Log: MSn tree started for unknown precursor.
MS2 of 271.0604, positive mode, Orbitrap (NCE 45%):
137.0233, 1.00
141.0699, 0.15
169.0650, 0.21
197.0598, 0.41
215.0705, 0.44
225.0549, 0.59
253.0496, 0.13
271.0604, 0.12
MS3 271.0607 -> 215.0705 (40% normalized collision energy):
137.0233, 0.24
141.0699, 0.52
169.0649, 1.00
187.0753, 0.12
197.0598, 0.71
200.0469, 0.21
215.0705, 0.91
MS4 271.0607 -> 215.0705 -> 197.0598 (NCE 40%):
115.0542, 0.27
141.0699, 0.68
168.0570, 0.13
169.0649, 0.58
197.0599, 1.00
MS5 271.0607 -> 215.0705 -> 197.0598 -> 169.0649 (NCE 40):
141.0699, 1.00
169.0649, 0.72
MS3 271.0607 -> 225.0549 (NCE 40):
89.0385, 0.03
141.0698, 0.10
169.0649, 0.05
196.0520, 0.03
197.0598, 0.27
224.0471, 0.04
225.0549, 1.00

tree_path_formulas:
C15H11O5+ -(C2O2)-> C13H11O3+ -(H2O)-> C13H9O2+ -(CO)-> C12H9O+
C15H11O5+ -(CH2O2)-> C14H9O3+
Question: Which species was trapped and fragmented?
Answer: [M+H]+
Question: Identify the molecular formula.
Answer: C15H10O5
Question: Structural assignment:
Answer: O=c1cc(-c2ccc(O)c(O)c2)oc2cc(O)ccc12
Question: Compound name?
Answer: 7,3',4'-Trihydroxyflavone
